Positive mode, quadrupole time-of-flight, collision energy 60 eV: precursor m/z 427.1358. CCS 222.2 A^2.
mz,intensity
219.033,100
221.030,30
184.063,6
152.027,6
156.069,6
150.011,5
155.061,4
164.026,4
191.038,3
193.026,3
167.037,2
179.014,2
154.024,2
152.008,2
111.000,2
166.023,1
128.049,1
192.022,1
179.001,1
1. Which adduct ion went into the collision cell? [M+H]+
2. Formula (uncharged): C22H23ClN4OS
3. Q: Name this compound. 1-(3-chlorophenyl)-5-methyl-N-{4-[(thiomorpholin-4-yl)methyl]phenyl}-1H-pyrazole-4-carboxamide
4. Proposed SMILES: Cc1c(C(=O)Nc2ccc(CN3CCSCC3)cc2)cnn1-c1cccc(Cl)c1
